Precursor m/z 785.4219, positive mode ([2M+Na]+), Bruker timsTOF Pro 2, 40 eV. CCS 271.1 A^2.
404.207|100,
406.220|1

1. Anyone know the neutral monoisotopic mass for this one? 381.2165
2. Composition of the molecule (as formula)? C21H27N5O2
3. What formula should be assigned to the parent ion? C42H54N10NaO4+
